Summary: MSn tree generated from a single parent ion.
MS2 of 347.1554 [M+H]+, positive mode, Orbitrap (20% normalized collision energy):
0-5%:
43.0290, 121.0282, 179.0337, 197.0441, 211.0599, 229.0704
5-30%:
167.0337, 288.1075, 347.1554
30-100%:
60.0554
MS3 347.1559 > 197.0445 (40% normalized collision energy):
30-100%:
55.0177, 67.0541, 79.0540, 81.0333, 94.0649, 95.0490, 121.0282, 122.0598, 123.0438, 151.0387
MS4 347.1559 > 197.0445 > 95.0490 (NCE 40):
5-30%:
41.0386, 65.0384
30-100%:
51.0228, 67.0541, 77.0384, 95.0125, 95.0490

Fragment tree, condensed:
C13H23N4O7+ -(C4H14N4O2)-> C9H9O5+ -(C3H2O4)-> C6H7O+
MolecularFormula:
C13H22N4O7
Name:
Laninamivir
Q: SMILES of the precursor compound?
COC(C(O)CO)C1OC(C(=O)O)=CC(N=C(N)N)C1NC(C)=O
